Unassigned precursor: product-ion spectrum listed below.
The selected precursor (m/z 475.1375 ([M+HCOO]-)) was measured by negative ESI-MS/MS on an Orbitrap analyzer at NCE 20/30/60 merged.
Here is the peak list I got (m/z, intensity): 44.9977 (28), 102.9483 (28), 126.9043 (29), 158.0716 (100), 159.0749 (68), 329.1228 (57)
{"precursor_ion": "C18H22F3N6O4S-", "formula": "C17H21F3N6O2S", "rdbe": "9", "smiles": "CCn1cc(S(=O)(=O)N2CC3CN(c4nccc(C(F)(F)F)n4)CC3C2)nc1C"}
